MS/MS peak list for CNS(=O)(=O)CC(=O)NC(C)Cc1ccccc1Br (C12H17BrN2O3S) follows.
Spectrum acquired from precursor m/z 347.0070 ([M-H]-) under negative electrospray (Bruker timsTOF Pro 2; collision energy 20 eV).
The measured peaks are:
+++ [>30%]: 108.0127 [C2H6NO2S-]
++ [5-30%]: 78.9851 [CH3O2S-]; 92.9881 [CH3NO2S-]; 151.0200; 347.0084 [C12H16BrN2O3S-]
+ [<5%]: 151.0172 [C3H7N2O3S-]
Collision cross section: 166.1
